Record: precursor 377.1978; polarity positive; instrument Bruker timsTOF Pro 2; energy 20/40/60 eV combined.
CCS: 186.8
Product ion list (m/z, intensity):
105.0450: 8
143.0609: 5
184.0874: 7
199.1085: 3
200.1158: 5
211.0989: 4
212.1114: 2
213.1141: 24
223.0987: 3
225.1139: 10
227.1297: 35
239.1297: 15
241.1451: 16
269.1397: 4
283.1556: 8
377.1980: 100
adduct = [M+H]+
neutral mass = 376.1899
precursor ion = C22H25N4O2+
fragments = 283.1556 C16H19N4O+; 241.1451 C14H17N4+; 239.1297 C14H15N4+; 227.1297 C13H15N4+; 225.1139 C13H13N4+; 213.1141 C12H13N4+; 184.0874 C11H10N3+; 105.0450 C6H5N2+
formula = C22H24N4O2
rdbe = 13
groups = aniline nitrogen, benzene ring, pyridine, morpholine, pyrimidine
smiles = Cc1nc(-c2cccnc2)nc(N2CCOC(COc3ccccc3)C2)c1C
